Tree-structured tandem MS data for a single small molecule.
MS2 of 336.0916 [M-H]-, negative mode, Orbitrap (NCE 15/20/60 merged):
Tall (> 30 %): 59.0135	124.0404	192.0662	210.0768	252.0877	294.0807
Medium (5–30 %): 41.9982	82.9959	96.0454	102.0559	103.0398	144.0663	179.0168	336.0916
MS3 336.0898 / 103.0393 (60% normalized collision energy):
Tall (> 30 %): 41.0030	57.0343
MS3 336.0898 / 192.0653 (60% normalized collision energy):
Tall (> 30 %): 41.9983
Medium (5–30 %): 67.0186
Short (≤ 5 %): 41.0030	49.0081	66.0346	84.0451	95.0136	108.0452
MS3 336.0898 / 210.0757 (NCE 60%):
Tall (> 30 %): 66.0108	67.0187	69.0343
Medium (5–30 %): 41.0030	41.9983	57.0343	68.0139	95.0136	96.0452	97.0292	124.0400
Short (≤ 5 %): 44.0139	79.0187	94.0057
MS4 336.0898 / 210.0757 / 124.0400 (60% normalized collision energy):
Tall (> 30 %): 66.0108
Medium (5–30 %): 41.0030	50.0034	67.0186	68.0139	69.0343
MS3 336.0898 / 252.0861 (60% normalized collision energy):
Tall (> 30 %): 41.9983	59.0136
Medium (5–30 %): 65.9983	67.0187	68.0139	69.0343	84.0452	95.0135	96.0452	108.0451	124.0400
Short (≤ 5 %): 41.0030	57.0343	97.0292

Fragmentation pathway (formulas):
C16H18NO5S-, minus C6H8O2S gives C10H10NO3-
C16H18NO5S-, minus C6H6OS gives C10H12NO4-, minus C4H6O2 gives C6H6NO2-
Q: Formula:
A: C16H19NO5S
Q: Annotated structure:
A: CC(=O)OC(C)(C)C(=O)NCC(O)(c1ccco1)c1cccs1
Q: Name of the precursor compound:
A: 1-((2-(furan-2-yl)-2-hydroxy-2-(thiophen-2-yl)ethyl)amino)-2-methyl-1-oxopropan-2-yl acetate
